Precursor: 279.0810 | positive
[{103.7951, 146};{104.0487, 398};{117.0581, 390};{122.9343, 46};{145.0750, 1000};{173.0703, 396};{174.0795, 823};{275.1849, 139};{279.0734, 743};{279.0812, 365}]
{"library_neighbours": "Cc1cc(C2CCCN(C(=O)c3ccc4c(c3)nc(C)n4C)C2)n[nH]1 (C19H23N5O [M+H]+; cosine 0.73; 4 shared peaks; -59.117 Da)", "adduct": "[M+H-CH3OH]+", "candidate_formulas": "C14H18N2O4S (+3.9 ppm), C10H18N2O9 (-4.2 ppm), C8H18ClF3N4O3 (-6.5 ppm); 57 CHNOPSFCl formulas within 10 ppm", "formula": "C14H18N2O4S", "rdbe": "7", "smiles": "COC(C)CS(=O)(=O)Nc1cccc(-c2ncco2)c1C", "instrument": "Bruker timsTOF Pro 2", "collision_energy": "stepped 20/40/60 eV"}
